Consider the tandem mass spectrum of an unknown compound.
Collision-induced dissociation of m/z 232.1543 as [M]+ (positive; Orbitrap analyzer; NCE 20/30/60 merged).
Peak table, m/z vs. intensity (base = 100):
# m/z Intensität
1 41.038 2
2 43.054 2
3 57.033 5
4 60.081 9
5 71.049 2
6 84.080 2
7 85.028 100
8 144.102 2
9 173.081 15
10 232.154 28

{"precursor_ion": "C11H22NO4+", "neutral_losses": "C3H9N (trimethylamine) to 173.081", "diagnostic_ions": "85.028 = acylcarnitine marker; 60.081 = protonated trimethylamine", "formula": "C11H22NO4+", "smiles": "CCCC(=O)OC(CC(=O)O)C[N+](C)(C)C", "name": "O-Butanoylcarnitine", "reported_from": "Homo sapiens, Caenorhabditis elegans"}
